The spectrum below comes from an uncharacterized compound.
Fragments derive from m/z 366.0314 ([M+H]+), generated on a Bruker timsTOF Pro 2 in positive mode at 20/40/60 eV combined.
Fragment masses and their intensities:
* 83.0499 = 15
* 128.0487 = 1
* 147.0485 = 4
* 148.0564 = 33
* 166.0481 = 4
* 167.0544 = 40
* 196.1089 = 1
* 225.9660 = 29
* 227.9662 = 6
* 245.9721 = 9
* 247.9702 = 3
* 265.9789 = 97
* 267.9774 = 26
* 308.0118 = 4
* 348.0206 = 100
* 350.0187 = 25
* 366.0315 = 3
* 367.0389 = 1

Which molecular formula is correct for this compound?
C14H15BrF3NO2
Give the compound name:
N-{1-[4-bromo-2-(trifluoromethyl)phenyl]-2-hydroxyethyl}cyclobutanecarboxamide
Putative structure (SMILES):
O=C(NC(CO)c1ccc(Br)cc1C(F)(F)F)C1CCC1
